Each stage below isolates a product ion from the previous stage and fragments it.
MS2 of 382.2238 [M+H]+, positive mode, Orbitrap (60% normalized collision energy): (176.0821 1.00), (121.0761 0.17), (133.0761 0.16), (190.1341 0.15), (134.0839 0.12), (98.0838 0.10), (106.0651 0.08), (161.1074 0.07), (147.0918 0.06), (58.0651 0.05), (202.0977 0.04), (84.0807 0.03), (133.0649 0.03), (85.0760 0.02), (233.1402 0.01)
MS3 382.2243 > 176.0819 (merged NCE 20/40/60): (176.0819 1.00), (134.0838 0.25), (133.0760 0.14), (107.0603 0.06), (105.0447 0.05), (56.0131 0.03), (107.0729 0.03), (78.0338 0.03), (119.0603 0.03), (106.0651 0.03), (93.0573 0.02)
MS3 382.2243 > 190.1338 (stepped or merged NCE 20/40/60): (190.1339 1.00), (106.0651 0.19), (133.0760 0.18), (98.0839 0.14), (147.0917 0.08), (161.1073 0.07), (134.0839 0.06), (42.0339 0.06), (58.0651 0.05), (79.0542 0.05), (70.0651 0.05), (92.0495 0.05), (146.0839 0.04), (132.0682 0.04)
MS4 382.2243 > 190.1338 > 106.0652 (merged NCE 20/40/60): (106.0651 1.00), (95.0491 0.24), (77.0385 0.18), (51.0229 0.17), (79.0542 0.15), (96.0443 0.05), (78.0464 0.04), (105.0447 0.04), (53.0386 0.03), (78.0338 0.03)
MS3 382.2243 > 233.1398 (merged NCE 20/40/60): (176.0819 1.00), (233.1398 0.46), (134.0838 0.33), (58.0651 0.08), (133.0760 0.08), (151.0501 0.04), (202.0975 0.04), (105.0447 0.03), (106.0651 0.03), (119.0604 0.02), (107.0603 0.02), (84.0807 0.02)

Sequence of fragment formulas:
C21H28N5O2+ -(C12H18N2O)-> C9H10N3O+
C21H28N5O2+ -(C10H12N2O2)-> C11H16N3+ -(C4H8N2)-> C7H8N+
C21H28N5O2+ -(C9H11NO)-> C12H17N4O+
1. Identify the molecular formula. C21H27N5O2
2. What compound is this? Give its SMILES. CN1CCN(c2ccc(CNC(=O)NC3c4ccccc4CC3O)cn2)CC1
